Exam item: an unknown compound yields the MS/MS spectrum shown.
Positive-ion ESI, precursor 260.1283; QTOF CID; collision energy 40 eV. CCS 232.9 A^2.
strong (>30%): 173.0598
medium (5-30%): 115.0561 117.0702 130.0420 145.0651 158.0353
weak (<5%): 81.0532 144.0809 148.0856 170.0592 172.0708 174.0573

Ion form [M+H]+; neutral M computed as 260.1283 - 1.0073 = 259.1210.
Formula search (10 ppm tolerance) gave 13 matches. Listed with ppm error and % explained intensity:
C6H19FN5O3P +0.3 ppm, 73%
C15H17NO3 +0.7 ppm, 88%
C9H18N5O2P +4.7 ppm, 87%
C10H17F4NO2 +5.7 ppm, 71%
C8H14FN7O2 +6.6 ppm, 88%
Rather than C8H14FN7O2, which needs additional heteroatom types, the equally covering C15H17NO3 is selected (+0.7 ppm, RDBE 8).
What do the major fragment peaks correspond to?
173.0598 C11H9O2+, loss of C4H9NO
170.0592 C11H8NO+, loss of C4H10O2
158.0353 C10H6O2+, loss of C5H12NO
145.0651 C10H9O+, loss of C5H9NO2
130.0420 C9H6O+, loss of C6H12NO2
117.0702 C9H9+, loss of C6H9NO3
115.0561 C9H7+, loss of C6H11NO3
What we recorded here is 2-ethyl-N-(oxolan-3-yl)-1-benzofuran-3-carboxamide, with formula C15H17NO3 and SMILES CCc1oc2ccccc2c1C(=O)NC1CCOC1.
